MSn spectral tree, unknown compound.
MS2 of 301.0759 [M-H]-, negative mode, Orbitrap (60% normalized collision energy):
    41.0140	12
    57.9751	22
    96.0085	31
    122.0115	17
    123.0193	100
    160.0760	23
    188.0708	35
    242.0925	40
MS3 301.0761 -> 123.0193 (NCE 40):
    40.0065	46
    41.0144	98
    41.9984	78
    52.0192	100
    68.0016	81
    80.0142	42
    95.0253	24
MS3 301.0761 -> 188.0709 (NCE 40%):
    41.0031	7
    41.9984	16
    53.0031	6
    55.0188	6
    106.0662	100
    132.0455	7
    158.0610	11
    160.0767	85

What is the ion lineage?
C14H13N4O2S- -(C9H10N2S)-> C5H3N2O2-
C14H13N4O2S- -(C3H3N3S)-> C11H10NO2-
Question: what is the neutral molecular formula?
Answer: C14H14N4O2S
Question: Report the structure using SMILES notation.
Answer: Cc1ccc(N2CC(C(=O)Nc3nncs3)CC2=O)cc1
Question: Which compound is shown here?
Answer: 1-(4-methylphenyl)-5-oxo-N-(1,3,4-thiadiazol-2-yl)pyrrolidine-3-carboxamide
